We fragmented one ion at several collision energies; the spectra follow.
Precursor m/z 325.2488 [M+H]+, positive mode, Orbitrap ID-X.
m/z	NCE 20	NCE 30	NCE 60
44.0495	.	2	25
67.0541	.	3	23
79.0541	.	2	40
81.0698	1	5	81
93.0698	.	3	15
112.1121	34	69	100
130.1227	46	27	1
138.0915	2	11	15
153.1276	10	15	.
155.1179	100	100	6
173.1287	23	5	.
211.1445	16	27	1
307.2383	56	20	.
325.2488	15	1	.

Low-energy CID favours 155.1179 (C8H15N2O+), whereas high-energy CID favours 112.1121 (C7H14N+).
{"fragments": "307.2383 C18H31N2O2+; 211.1445 C11H19N2O2+; 173.1287 C8H17N2O2+; 155.1179 C8H15N2O+; 153.1276 C10H17O+; 138.0915 C8H12NO+; 130.1227 C7H16NO+; 112.1121 C7H14N+", "formula": "C18H32N2O3", "smiles": "C12(CCCCC1)CC(NC(=O)N(C)CC1(O)CCCC1)CCO2"}
